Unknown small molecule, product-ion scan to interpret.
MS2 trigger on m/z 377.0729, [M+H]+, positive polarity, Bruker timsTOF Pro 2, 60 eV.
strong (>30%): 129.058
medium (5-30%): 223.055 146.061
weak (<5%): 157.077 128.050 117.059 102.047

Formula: C18H17ClN2O3S
Candidate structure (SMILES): CN(C(CO)c1ccc(Cl)cc1)S(=O)(=O)c1cccc2cnccc12
